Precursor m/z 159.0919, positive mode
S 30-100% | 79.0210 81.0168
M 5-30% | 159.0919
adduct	[M+H]+
formula	C10H10N2
precursor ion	C10H11N2+
instrument	Orbitrap ID-X
collision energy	NCE 20%
